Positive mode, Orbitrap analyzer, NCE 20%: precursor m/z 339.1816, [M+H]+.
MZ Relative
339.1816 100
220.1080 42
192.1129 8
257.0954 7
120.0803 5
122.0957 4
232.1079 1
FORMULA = C19H22N4O2
FRAGMENTS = 220.1080 C11H14N3O2+; 192.1129 C10H14N3O+; 122.0957 C8H12N+; 120.0803 C8H10N+
GROUPS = amide; lactam; benzene ring; pyrazole
SMILES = Cc1ccc(N2CC(C(=O)Nc3c4c(nn3C)CCC4)CC2=O)cc1
